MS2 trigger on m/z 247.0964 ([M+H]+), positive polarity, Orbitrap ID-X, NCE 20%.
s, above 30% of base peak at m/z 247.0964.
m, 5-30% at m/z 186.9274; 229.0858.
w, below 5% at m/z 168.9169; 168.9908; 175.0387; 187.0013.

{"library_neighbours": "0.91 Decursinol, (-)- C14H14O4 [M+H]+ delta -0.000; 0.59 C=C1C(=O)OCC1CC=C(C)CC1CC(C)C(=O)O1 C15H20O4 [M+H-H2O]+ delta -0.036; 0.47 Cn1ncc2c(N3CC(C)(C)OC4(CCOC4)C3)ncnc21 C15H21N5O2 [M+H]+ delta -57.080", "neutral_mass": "246.0892", "formula": "C14H14O4", "smiles": "CC(C)(O)C1Cc2cc3ccc(=O)oc3cc2O1", "name": "Nodakenetin", "reported_from": "Angelica gigas, Angelica decursiva, Angelica dahurica, Halosciastrum melanotilingia, among others"}
